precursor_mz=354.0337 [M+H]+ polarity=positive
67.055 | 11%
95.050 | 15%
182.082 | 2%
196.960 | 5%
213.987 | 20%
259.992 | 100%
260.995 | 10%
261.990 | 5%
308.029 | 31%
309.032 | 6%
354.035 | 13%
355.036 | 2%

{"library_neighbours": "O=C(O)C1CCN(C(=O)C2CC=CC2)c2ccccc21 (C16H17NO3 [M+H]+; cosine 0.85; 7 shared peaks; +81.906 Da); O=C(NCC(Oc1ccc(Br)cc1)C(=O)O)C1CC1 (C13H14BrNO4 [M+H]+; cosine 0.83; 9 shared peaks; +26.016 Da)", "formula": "C15H16BrNO4", "fragments": "308.029 C14H15BrNO2+; 259.992 C9H11BrNO3+; 213.987 C8H9BrNO+", "smiles": "O=C(NCC(Oc1ccc(Br)cc1)C(=O)O)C1CC=CC1", "name": "2-(4-bromophenoxy)-3-[(cyclopent-3-en-1-yl)formamido]propanoic acid", "instrument": "Bruker timsTOF Pro 2", "collision_energy": "20 eV", "ccs": "258.5"}
